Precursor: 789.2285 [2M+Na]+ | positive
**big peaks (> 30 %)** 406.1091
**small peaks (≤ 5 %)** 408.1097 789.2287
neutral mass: 383.1191
formula: C21H21NO4S
instrument: Bruker timsTOF Pro 2
collision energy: 20 eV
ccs: 270.0
